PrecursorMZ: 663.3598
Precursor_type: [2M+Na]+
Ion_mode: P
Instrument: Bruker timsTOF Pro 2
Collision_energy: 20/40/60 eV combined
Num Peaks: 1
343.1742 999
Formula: C16H24N4O3
